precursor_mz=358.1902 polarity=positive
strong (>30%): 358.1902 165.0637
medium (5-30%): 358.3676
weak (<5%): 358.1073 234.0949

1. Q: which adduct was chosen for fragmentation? [M+Na]+
2. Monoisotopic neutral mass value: 335.2009
3. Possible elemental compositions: C18H26FN3O2 (+0.2 ppm), C19H30NO2P (-1.3 ppm), C11H23F2N9O (+4.8 ppm); 11 CHNOPSFCl formulas within 5 ppm
4. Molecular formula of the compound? C18H26FN3O2
5. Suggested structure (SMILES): N(CCC(=O)N(C)C)C(=O)N1CCC(Cc2cccc(F)c2)CC1
6. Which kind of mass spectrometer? Orbitrap ID-X
7. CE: NCE 20%
